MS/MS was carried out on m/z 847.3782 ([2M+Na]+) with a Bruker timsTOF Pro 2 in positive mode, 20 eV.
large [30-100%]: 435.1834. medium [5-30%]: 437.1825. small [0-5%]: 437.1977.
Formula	C22H28N4O2S
Rdbe	11
